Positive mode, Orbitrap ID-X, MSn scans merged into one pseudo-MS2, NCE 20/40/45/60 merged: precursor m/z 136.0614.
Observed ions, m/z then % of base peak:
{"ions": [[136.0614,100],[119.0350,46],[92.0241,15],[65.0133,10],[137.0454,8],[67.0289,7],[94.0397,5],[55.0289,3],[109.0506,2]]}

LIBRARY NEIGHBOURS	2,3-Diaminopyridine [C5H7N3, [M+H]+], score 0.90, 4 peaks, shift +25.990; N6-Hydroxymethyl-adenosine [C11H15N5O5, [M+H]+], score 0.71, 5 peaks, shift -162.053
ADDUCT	[M+H]+
FORMULA	C5H5N5
CLASS	Imidazopyrimidines / Purines and purine derivatives
NP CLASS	Alkaloids; Pseudoalkaloids
SMILES	Nc1ncnc2nc[nH]c12
NAME	adenine
